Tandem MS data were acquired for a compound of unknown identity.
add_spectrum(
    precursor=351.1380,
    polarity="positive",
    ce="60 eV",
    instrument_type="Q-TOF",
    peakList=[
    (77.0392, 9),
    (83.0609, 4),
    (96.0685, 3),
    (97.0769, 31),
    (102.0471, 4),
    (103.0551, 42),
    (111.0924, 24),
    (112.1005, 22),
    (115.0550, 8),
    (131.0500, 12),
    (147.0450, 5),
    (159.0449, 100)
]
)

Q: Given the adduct [M+H]+, what is the neutral mass? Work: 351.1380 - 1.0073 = 350.1307 Da.
81 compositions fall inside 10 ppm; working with C17H22N2O4S (+2.0 ppm; RDBE 8).
Assign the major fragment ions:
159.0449 C10H7O2+, loss of C7H16N2O2S
131.0500 C9H7O+, loss of C8H16N2O3S
112.1005 C6H12N2+, loss of C11H11O4S
111.0924 C6H11N2+, loss of C11H12O4S
103.0551 C8H7+, loss of C9H16N2O4S
97.0769 C5H9N2+, loss of C12H14O4S
77.0392 C6H5+, loss of C11H18N2O4S; phenyl
Portions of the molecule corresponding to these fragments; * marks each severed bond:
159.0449 *Cc1c(C(*)=O)oc2ccccc12
131.0500 *Cc1c(*)oc2ccccc12
112.1005 *N1CC(C)NC(C)C1
111.0924 *N1CC(C)NC(C)C1
Answer: C17H22N2O4S, CC1CN(C(=O)c2oc3ccccc3c2CS(C)(=O)=O)CC(C)N1
